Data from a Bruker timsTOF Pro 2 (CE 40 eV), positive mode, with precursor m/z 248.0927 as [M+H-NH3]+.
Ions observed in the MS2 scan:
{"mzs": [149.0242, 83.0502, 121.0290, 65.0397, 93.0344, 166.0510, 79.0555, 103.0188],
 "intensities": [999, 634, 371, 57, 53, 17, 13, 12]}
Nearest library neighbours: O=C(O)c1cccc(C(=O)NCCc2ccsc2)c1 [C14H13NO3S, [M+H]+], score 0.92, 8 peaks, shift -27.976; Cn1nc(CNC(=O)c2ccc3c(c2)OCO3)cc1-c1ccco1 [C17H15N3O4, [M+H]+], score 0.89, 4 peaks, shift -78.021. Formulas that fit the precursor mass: C16H15F3 (-2.3 ppm), C13H16N2O4 (+3.7 ppm), C11H21FN2S2 (-4.0 ppm), C13H16F4O (-6.6 ppm), C8H17ClN6O2 (+6.9 ppm); 17 CHNOPSFCl formulas within 10 ppm. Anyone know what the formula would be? C13H16N2O4. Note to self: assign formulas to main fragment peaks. 149.0242 C8H5O3+; 121.0290 C7H5O2+; 93.0344 C6H5O+; 83.0502 C5H7O+; 65.0397 C5H5+. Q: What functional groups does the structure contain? carboxylic acid; amide; benzene ring. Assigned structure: CC(C)(CC(N)=O)NC(=O)c1ccc(C(=O)O)cc1.
